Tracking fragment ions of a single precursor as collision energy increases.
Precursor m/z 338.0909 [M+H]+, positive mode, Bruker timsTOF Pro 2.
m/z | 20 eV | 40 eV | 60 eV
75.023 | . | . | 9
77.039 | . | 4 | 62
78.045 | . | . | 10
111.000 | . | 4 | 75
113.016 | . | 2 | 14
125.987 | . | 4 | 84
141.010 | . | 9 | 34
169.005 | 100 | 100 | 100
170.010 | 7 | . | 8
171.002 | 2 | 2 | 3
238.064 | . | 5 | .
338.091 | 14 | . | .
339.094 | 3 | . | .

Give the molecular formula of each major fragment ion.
169.005 C8H6ClO2+; 141.010 C7H6ClO+; 113.016 C6H6Cl+; 111.000 C6H4Cl+; 77.039 C6H5+
Which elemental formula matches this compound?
C15H16ClN3O4
Structure, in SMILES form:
COc1ccc(C(=O)NC2COCC2Oc2cn[nH]c2)cc1Cl
Compound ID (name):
3-chloro-4-methoxy-N-[(3S,4S)-4-(1H-pyrazol-4-yloxy)oxolan-3-yl]benzamide
